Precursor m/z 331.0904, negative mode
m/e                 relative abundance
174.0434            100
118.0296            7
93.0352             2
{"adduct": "[M-H]-", "formula": "C17H14F2N2O3", "fragments": "174.0434 C9H6N2O2-, 118.0296 C7H4NO-", "smiles": "C(=O)(Cc1noc2ccccc12)NCc1cccc(OC(F)F)c1", "instrument": "Bruker timsTOF Pro 2", "collision_energy": "40 eV", "ccs": "175.3"}
